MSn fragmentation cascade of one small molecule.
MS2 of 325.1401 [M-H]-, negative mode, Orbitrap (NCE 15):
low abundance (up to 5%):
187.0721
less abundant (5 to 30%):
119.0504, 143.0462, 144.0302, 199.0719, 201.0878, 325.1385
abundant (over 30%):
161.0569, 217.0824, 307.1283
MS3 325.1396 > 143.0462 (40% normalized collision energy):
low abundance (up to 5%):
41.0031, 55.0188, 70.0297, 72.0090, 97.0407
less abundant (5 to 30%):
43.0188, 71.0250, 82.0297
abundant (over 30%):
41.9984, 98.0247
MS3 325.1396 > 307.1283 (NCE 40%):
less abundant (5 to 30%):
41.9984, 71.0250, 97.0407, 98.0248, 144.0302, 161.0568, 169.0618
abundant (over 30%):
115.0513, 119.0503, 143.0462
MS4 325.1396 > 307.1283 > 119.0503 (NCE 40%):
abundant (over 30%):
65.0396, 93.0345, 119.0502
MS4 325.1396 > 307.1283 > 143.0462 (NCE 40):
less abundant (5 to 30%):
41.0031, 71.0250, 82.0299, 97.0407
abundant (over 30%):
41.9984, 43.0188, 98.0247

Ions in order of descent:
C15H21N2O6- -(C10H14O3)-> C5H7N2O3-
C15H21N2O6- -(H2O)-> C15H19N2O5- -(C7H12N2O4)-> C8H7O-
C15H21N2O6- -(H2O)-> C15H19N2O5- -(C10H12O2)-> C5H7N2O3-
Formula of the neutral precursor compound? C15H22N2O6
Which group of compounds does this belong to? Organic acids and derivatives > Carboxylic acids and derivatives > Amino acids, peptides, and analogues
SMILES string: CC(NC(=O)C(N)CC(O)C(=O)O)C(O)C12CC1CC=CC2=O
